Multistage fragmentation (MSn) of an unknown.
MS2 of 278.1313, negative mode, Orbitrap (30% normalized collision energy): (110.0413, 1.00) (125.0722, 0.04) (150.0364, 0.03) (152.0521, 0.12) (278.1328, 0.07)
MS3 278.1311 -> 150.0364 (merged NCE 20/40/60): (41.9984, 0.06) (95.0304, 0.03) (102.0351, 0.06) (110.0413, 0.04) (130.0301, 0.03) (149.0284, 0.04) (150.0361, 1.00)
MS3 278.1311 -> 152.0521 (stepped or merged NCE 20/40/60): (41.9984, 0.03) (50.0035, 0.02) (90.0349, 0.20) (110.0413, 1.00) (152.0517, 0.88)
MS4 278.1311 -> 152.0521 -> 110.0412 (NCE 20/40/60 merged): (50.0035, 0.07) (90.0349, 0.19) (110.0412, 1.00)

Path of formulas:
C14H17FN3O2- -(C6H12N2O)-> C8H5FNO-
C14H17FN3O2- -(C6H10N2O)-> C8H7FNO- -(C2H2O)-> C6H5FN-
Question: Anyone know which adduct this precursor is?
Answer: [M-H]-
Question: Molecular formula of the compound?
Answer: C14H18FN3O2
Question: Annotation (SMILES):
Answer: CCC1C(=O)NCCN1CC(=O)Nc1cccc(F)c1
